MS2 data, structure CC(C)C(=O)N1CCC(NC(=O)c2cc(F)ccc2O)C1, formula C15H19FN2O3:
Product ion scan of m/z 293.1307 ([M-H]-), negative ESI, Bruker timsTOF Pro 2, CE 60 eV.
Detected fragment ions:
111.0256: 100 C6H4FO-
91.0193: 45 C6H3O-
136.0199: 10 C7H3FNO-
83.0303: 2 C5H4F-
109.0104: 2 C6H2FO-
Ion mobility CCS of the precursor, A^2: 173.4
